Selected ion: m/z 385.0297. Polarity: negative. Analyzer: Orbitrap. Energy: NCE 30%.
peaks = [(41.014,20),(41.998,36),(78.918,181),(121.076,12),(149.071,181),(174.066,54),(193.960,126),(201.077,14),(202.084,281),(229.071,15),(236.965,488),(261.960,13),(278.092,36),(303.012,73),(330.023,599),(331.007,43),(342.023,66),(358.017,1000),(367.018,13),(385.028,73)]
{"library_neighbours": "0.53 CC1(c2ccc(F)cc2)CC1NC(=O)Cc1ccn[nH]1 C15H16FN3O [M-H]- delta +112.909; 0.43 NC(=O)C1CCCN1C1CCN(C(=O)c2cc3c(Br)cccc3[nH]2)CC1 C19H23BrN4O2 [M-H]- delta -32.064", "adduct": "[M-H]-", "neutral_mass": "386.0378", "formula": "C17H15BrN4O2", "precursor_ion": "C17H14BrN4O2-", "neutral_losses": "CHN (hydrogen cyanide) to 358.017", "diagnostic_ions": "78.918 = bromide; 41.998 = cyanate", "groups": "ketone, benzene ring, pyrimidine, aryl bromide", "smiles": "O=C(Cn1c2c(c(=O)n3ncnc13)CCCC2)c1ccc(Br)cc1"}
